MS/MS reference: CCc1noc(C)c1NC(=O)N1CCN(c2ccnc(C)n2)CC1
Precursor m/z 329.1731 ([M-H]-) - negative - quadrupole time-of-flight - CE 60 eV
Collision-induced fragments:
92.0251 (6)
93.0455 (13)
107.0608 (3)
108.0568 (22)
109.0404 (2)
122.0727 (100)
123.0201 (3)
134.0714 (2)
